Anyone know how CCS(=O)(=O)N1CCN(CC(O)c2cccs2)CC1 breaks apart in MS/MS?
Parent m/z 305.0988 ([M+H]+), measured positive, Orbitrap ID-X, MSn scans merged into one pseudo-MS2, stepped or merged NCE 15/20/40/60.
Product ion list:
s [> 30 %]: 152.053 [C8H10NS+], 194.087 [C10H14N2S+], 287.088 [C12H19N2O2S2+]
m [5–30 %]: 70.995, 97.011 [C5H5S+], 97.076 [C5H9N2+], 305.099 [C12H21N2O3S2+]
w [≤ 5 %]: 84.068 [C4H8N2+], 111.026 [C6H7S+], 118.065, 119.073, 161.107, 195.095 [C10H15N2S+]
